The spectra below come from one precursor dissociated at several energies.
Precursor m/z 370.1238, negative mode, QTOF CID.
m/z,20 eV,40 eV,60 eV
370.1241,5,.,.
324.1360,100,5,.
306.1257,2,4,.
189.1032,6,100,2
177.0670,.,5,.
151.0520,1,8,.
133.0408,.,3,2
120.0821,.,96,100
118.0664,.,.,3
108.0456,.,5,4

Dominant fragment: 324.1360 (C18H18N3O3-) at low energy, 120.0821 (C8H10N-) at high energy.
ADDUCT	[M-H]-
FRAGMENTS	324.1360 C18H18N3O3-, 189.1032 C11H13N2O-, 120.0821 C8H10N-
FORMULA	C19H21N3O3S
SMILES	O=C(c1ccc(C)[nH]c1=O)N1CSCC1C(=O)Nc1ccc(C)c(C)c1
